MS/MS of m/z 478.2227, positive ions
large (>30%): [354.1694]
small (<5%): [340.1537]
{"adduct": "[M+H]+", "candidate_formulas": "C28H31NO6 (+0.6 ppm), C23H40ClNO3S2 (+3.4 ppm), C23H33Cl2N7 (-4.2 ppm); 94 CHNOPSFCl formulas within 5 ppm", "formula": "C28H31NO6", "smiles": "C1(C(=O)OCCOc2ccccc2)=C(C)NC2=C(C(=O)CC(C)(C)C2)C1c1ccc(OC)c(O)c1", "instrument": "Orbitrap ID-X", "collision_energy": "NCE 20"}
